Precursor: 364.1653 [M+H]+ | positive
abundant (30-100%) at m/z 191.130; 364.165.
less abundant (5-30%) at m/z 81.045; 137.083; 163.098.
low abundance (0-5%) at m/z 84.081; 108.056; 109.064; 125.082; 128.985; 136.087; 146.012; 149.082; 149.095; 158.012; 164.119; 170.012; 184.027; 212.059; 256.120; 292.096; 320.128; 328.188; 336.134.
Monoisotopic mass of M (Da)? 363.1574
Top-ranked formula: C16H22ClN7O
Which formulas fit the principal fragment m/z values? 191.130 C10H15N4+, 163.098 C8H11N4+, 149.082 C7H9N4+, 137.083 C6H9N4+, 81.045 C4H5N2+
Structure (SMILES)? O(CC)c1nc(NCC2CCCN2c2cc(NC)ncn2)ncc1Cl
Instrument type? Bruker timsTOF Pro 2
CE: stepped 20/40/60 eV
CCS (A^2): 188.8
